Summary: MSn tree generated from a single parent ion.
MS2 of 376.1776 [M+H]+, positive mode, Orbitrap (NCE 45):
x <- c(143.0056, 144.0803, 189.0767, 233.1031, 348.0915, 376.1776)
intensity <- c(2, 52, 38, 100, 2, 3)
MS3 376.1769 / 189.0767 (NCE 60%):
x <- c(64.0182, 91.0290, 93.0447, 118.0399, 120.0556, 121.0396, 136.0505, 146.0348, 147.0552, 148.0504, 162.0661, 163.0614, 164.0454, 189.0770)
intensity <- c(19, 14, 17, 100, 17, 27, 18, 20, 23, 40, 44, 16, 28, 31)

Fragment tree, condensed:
C21H22N5O2+, minus C12H13NO gives C9H9N4O+
1. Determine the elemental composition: C21H21N5O2
2. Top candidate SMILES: c1(=O)c2cnc(N3CCOCC3)nc2ccn1CCc1c[nH]c2ccccc12
